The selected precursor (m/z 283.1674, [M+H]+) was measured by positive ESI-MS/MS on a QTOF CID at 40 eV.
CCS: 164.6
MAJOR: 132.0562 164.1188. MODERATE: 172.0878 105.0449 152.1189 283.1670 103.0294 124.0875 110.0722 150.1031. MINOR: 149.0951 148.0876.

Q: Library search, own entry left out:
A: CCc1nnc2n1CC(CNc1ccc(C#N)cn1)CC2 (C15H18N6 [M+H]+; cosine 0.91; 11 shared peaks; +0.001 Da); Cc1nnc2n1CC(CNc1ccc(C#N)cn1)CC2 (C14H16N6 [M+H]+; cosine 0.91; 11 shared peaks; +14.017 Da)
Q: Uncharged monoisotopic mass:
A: 282.1593
Q: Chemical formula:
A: C15H18N6
Q: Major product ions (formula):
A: 172.0878 C10H10N3+, 164.1188 C9H14N3+, 132.0562 C7H6N3+
Q: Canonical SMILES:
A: CCc1nnc2n1CC(CNc1ncccc1C#N)CC2
